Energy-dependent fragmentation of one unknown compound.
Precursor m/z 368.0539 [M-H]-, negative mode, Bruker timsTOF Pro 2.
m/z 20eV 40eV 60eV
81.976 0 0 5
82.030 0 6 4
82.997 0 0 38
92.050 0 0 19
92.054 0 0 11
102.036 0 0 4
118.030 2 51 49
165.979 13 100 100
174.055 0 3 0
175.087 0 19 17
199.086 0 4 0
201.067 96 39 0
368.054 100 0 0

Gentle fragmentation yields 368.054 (C18H14N3O2S2-) as the main ion, while stronger fragmentation makes 165.979 (C7H4NS2-) the main ion.
Major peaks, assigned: 201.067 C11H9N2O2-, 175.087 C10H11N2O-, 165.979 C7H4NS2-, 118.030 C7H4NO-, 92.050 C6H6N-, 82.997 C4H3S-
Which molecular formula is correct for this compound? C18H15N3O2S2
Structure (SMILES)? O=C(NC1CC1)c1cccc(NC(=O)c2csc(-c3cccs3)n2)c1
What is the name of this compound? N-[3-(cyclopropylcarbamoyl)phenyl]-2-(thiophen-2-yl)-1,3-thiazole-4-carboxamide
